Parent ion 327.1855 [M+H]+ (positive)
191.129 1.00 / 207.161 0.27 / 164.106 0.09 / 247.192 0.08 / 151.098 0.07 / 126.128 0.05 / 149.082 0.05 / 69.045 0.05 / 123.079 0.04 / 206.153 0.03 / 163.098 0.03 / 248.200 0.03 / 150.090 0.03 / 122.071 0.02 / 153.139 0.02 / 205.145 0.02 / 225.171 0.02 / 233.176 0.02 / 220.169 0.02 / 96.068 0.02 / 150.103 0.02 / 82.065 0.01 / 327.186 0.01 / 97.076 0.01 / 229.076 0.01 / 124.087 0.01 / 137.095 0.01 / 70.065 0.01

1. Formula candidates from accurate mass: C23H22N2 (-0.2 ppm), C15H23F5N2 (+0.3 ppm), C15H26N4O2S (+1.8 ppm), C14H28ClFN2O3 (+3.0 ppm), C14H31ClN2O2S (-3.8 ppm); 15 CHNOPSFCl formulas within 5 ppm
2. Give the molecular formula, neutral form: C15H26N4O2S
3. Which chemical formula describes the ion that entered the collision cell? C15H27N4O2S+
4. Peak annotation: 207.161 C11H19N4+; 191.129 C10H15N4+; 164.106 C8H12N4+
5. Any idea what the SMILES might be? C=CCn1c(CS(C)(=O)=O)nnc1N1CCC(C(C)(C)C)C1
6. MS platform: Orbitrap ID-X
7. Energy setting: NCE 45%
